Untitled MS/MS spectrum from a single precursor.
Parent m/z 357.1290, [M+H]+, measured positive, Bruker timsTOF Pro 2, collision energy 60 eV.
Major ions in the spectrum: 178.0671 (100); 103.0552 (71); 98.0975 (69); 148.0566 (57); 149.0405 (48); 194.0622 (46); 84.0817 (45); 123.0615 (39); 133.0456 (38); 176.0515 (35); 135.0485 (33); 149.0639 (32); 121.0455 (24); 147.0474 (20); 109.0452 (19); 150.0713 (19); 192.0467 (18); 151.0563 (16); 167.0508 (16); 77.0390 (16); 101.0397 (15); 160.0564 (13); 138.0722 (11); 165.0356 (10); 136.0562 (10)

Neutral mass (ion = [M+H]+): 357.1290 - 1.0073 = 356.1217 Da.
10 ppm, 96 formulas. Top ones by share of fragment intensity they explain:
C17H17FN6S -0.6 ppm, 100%
C11H16F4N6O3 -0.8 ppm, 100%
C18H23Cl2FN2 -1.4 ppm, 100%
C14H15F3N6O2 +2.4 ppm, 100%
C16H21FN2O4S +3.1 ppm, 100%
Fragment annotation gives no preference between C16H21FN2O4S and C17H17FN6S; C16H21FN2O4S is the formula (+3.1 ppm, RDBE 7).
Interpreting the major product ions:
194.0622 C10H9FNO2+, loss of C6H13NO2S
178.0671 C10H9FNO+, loss of C6H13NO3S
149.0405 C9H6FO+, loss of C7H16N2O3S
148.0566 C9H7FN+, loss of C7H15NO4S
123.0615 C8H8F+, loss of C8H14N2O4S
98.0975 C6H12N+, loss of C10H10FNO4S
84.0817 C5H10N+, loss of C11H12FNO4S; tetrahydropyridinium (piperidine type)
The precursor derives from 5-fluoro-2-[(3-methylpiperidin-1-yl)sulfonyl]-1,2,3,4-tetrahydroisoquinoline-8-carboxylic acid (C16H21FN2O4S), SMILES CC1CCCN(S(=O)(=O)N2CCc3c(F)ccc(C(=O)O)c3C2)C1.
